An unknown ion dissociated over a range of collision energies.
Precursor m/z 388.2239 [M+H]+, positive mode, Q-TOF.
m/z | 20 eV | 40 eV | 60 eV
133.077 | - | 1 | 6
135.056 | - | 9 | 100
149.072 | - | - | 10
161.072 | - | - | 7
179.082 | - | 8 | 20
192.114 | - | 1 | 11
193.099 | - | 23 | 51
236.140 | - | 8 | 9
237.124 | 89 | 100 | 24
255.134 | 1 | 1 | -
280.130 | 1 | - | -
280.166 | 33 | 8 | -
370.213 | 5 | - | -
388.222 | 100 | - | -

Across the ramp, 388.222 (C21H30N3O4+) is the base peak at the low end and 135.056 (C7H7N2O+) at the high end.
formula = C21H29N3O4
smiles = c1(C)ccccc1OCCNC(=O)c1nn(CCOC)c2c1CC(C)OC2C
